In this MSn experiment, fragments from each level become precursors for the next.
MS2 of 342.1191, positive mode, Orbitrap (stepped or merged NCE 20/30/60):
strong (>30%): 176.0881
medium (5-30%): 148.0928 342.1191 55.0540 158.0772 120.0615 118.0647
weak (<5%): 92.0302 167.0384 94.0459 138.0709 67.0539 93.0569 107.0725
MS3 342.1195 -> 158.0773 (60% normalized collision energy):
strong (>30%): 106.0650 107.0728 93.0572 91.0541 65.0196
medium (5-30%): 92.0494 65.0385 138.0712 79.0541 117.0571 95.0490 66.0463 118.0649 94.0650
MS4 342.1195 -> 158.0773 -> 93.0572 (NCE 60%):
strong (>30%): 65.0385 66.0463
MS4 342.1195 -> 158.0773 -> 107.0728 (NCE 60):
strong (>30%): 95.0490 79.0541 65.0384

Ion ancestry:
C14H18F2N5OS+ -(C6H8N4OS)-> C8H10F2N+ -(C2H3F2)-> C6H7N+
C14H18F2N5OS+ -(C6H8N4OS)-> C8H10F2N+ -(CHF2)-> C7H9N+
So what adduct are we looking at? [M+H]+. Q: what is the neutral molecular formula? C14H17F2N5OS. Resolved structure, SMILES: O=C(Nc1cn[nH]c1-c1nccs1)C1CCN(CC(F)F)CC1.
